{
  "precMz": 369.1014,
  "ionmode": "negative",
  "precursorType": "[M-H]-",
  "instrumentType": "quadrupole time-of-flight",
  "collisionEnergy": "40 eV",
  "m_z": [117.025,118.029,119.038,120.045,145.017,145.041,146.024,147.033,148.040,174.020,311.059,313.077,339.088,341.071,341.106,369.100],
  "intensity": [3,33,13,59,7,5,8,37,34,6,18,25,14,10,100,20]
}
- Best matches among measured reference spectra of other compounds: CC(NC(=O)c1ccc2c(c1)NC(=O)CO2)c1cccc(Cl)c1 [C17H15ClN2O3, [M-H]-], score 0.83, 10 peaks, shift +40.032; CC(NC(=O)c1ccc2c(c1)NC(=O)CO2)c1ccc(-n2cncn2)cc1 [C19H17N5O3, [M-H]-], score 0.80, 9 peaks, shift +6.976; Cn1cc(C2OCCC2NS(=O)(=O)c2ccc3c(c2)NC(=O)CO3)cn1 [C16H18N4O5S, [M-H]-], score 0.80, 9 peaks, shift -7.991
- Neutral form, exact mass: 370.1084
- Candidate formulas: C20H19ClN2O3 (+0.7 ppm), C13H25Cl2N4O2P (-1.5 ppm), C18H15F5N2O (-4.8 ppm), C17H23ClN2O3S (-8.4 ppm); 127 CHNOPSFCl formulas within 10 ppm
- Which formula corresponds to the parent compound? C20H19ClN2O3
- Molecular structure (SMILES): O=C1COc2ccc(C(=O)NC(c3ccc(Cl)cc3)C3CCC3)cc2N1
